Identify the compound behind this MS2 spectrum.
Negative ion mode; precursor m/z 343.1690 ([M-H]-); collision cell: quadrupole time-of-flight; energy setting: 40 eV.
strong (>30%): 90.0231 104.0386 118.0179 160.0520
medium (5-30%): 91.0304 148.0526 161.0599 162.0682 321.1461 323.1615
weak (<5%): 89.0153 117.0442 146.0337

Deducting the [M-H]- adduct from the precursor gives 343.1690 + 1.0073 = 344.1763 Da.
51 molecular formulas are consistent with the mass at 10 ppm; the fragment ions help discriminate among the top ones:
C17H21FN6O +0.5 ppm, 98%
C14H22F2N6O2 -2.8 ppm, 98%
C15H26FN4O2P -4.3 ppm, 99%
C16H25FN2O5 +4.4 ppm, 98%
C17H24N6S -5.9 ppm, 96%
C17H21FN6O and C15H26FN4O2P explain the fragments about equally well. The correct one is C17H21FN6O (+0.5 ppm, RDBE 10).
How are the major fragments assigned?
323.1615 C17H19N6O-, loss of hydrogen fluoride (FH)
162.0682 C8H8N3O-, loss of C9H12FN3
160.0520 C8H6N3O-, loss of C9H14FN3
148.0526 C7H6N3O-, loss of C10H14FN3
91.0304 C5H3N2-, loss of C12H17FN4O
Product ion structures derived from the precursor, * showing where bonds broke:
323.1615 *C1CC(CN(C)C(=O)c2cc(C#N)c[nH]2)N(Cc2cnn(C)c2)C1
162.0682 *CN(C)C(=O)c1cc(C#N)c[nH]1
160.0520 *CN(C)C(=O)c1cc(C#N)c[nH]1
148.0526 *N(C)C(=O)c1cc(C#N)c[nH]1
Structure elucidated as CN(CC1CC(F)CN1Cc1cnn(C)c1)C(=O)c1cc(C#N)c[nH]1; its formula is C17H21FN6O.
